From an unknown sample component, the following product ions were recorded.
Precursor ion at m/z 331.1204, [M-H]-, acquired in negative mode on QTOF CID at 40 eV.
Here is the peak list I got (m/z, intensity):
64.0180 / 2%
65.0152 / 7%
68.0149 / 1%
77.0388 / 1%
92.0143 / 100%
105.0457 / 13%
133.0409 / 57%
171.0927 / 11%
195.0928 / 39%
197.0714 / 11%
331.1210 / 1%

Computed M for [M-H]-: 331.1204 + 1.0073 = 332.1277
Mass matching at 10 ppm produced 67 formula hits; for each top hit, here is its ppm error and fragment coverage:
C19H16N4O2 +1.1 ppm, 95%
C9H14F2N10O2 +2.3 ppm, 95%
C16H17FN4O3 -2.4 ppm, 95%
Result: C19H16N4O2 (+1.1 ppm, RDBE 14). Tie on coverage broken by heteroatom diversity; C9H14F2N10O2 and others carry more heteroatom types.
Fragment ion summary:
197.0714 C12H9N2O-, loss of C7H6N2O
171.0927 C11H11N2-, loss of C8H4N2O2
133.0409 C7H5N2O-, loss of C12H10N2O
105.0457 C6H5N2-, loss of C13H10N2O2
65.0152 C3HN2-, loss of C16H14N2O2
Record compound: N-(2,4-dimethylquinolin-6-yl)-5-(furan-2-yl)-1H-pyrazole-3-carboxamide [C19H16N4O2] c1ccoc1-c1cc(C(=O)Nc2ccc3nc(C)cc(C)c3c2)n[nH]1
